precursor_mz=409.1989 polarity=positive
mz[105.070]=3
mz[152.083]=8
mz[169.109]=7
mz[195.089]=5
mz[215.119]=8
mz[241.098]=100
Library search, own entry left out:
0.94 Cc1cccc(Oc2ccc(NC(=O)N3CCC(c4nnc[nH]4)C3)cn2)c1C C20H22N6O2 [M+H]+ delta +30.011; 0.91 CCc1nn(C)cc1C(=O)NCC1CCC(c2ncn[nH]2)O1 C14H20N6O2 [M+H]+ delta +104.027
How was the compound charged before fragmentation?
[M+H]+
Neutral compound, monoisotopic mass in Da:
408.1910
Proposed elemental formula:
C21H24N6O3
Product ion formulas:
241.098 C14H13N2O2+; 215.119 C13H15N2O+; 152.083 C7H10N3O+
Which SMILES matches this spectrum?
c1cc(NC(=O)N2CCC(c3nc(=O)[nH][nH]3)CC2)cnc1Oc1ccc(C)c(C)c1
What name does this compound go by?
N-[6-(3,4-dimethylphenoxy)pyridin-3-yl]-4-(5-oxo-2,5-dihydro-1H-1,2,4-triazol-3-yl)piperidine-1-carboxamide
Instrument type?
Bruker timsTOF Pro 2
Which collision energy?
40 eV
Collision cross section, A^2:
198.4
